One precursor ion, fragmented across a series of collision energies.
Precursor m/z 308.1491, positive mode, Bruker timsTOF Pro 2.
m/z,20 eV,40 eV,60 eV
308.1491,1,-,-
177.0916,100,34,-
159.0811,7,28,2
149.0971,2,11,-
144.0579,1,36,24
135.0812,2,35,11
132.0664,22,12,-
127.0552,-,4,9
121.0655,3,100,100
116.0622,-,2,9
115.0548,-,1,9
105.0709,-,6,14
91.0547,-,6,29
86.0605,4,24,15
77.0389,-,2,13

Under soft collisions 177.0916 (C11H13O2+) leads; under hard collisions 121.0655 (C8H9O+) leads.
ADDUCT: [M+H]+
FRAGMENTS: 177.0916 C11H13O2+; 159.0811 C11H11O+; 149.0971 C10H13O+; 144.0579 C10H8O+; 135.0812 C9H11O+; 132.0664 C5H10NO3+; 121.0655 C8H9O+; 105.0709 C8H9+
FORMULA: C16H21NO5
NAME: 4-[4-(4-methoxyphenyl)butanoyl]morpholine-3-carboxylic acid
SMILES: COc1ccc(CCCC(=O)N2CCOCC2C(=O)O)cc1
